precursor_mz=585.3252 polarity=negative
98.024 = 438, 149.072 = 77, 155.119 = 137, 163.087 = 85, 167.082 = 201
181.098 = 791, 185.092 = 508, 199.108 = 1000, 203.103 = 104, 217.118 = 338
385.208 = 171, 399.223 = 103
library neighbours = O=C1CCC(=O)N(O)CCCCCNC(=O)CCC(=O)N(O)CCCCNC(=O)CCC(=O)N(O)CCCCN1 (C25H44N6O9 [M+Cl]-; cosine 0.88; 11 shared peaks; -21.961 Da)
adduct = [M-H]-
neutral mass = 586.3326
candidate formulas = C24H48F2N6O6S (+0.1 ppm), C26H46N6O9 (-0.3 ppm), C26H53F2N4O2PS2 (+1.6 ppm), C25H49F6N2O4P (-1.6 ppm), C26H48F6O7 (+3.5 ppm); 144 CHNOPSFCl formulas within 5 ppm
formula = C26H46N6O9
class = Phenylpropanoids and polyketides > Macrolactams
np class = Amino acids and Peptides > Oligopeptides
smiles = O=C1CCC(=O)N(O)CCCCCNC(=O)CCC(=O)N(O)CCCCNC(=O)CCC(=O)N(O)CCCCCN1
name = desmethylenylnocardamine
instrument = Orbitrap ID-X
collision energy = NCE 30%
